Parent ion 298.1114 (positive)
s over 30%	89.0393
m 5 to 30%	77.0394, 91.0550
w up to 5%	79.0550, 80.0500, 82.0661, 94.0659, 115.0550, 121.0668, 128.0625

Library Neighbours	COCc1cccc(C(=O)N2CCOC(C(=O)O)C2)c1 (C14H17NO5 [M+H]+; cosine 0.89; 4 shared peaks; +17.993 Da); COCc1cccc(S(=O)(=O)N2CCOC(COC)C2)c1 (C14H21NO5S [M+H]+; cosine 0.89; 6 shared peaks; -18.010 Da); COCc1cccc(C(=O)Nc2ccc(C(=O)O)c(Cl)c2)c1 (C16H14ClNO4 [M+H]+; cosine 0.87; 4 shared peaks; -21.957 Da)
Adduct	[M+H]+
Candidate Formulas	C14H19NO4S (+2.2 ppm), C17H16ClN3 (+2.9 ppm), C18H11N5 (+9.0 ppm), C14H16FNO5 (+9.7 ppm); 30 CHNOPSFCl formulas within 10 ppm
Formula	C14H19NO4S
Diagnostic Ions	91.0550 = benzyl/tropylium, 77.0394 = phenyl
Smiles	COCc1cccc(S(=O)(=O)N2CC3C(CO)C3C2)c1
Instrument	Bruker timsTOF Pro 2
Collision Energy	60 eV
Ccs	167.8
